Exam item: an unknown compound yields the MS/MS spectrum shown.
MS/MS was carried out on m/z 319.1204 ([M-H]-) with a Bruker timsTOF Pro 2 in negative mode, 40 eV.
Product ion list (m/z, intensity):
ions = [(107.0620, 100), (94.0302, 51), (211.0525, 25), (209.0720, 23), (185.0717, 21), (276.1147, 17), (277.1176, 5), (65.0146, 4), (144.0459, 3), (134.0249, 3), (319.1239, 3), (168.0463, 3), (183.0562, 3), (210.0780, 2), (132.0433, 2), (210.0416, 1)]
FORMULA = C18H16N4O2
SMILES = O=C(Nc1cccc(Oc2ccncc2)c1)c1cc(C2CC2)[nH]n1
